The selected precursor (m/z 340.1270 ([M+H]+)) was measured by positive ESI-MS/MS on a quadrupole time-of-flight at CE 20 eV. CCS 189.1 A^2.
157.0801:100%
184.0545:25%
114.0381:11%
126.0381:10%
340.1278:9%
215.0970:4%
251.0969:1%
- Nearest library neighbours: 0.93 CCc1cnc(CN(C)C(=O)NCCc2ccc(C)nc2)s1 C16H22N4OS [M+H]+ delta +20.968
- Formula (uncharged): C14H21N5OS2
- Compute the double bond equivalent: 7
- Molecular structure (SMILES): CCCCc1nnc(NC(=O)N(C)Cc2cnc(CC)s2)s1
